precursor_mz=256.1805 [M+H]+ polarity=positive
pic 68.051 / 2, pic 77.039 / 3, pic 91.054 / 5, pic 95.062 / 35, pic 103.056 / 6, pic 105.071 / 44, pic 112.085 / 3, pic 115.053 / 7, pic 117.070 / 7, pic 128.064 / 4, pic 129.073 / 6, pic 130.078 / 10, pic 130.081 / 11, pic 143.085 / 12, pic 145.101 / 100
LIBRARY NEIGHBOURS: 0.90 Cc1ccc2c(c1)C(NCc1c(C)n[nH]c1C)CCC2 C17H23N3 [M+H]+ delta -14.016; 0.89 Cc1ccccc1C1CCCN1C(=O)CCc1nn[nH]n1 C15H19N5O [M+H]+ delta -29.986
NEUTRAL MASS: 255.1735
CANDIDATE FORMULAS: C6H19F2N9 (+0.3 ppm), C16H21N3 (-1.3 ppm), C13H22FN3O (-5.7 ppm), C15H26ClN (-8.4 ppm)
FORMULA: C16H21N3
FRAGMENTS: 145.101 C11H13+; 143.085 C11H11+; 130.078 C10H10+; 117.070 C9H9+; 115.053 C9H7+; 105.071 C8H9+; 103.056 C8H7+; 95.062 C5H7N2+
SMILES: Cc1ccc2c(c1)C(NCc1n[nH]cc1C)CCC2
INSTRUMENT: Bruker timsTOF Pro 2
COLLISION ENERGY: 40 eV
CCS: 164.0
